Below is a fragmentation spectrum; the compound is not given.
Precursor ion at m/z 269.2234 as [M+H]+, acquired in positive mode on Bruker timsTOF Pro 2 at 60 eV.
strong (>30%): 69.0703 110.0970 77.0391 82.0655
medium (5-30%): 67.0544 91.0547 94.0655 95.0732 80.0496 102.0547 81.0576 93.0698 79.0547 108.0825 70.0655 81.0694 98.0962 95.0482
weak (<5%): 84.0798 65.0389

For [M+H]+ the neutral molecule weighs 269.2234 - 1.0073 = 268.2161.
Mass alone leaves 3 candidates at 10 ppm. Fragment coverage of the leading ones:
C15H28N2O2 +3.9 ppm, 85%
C10H26F2N6 -9.6 ppm, 9%
C8H25FN8O +9.6 ppm, 11%
Going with C15H28N2O2 here - most fragments fit it, +3.9 ppm off, RDBE 3.
Sub-formulas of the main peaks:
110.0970 C7H12N+, loss of C8H17NO2
82.0655 C5H8N+, loss of C10H21NO2
77.0391 C6H5+, loss of C9H24N2O2
69.0703 C5H9+, loss of C10H20N2O2
67.0544 C5H7+, loss of C10H22N2O2
Bond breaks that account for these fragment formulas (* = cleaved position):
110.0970 *CC1CCCCN(*)C1
82.0655 *N(*)C1CCCC1
69.0703 *C1CCCC1
67.0544 *C1CCCC1
All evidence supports C15H28N2O2 with the connectivity CN(C(=O)N1CCCCC(COC)C1)C1CCCC1.
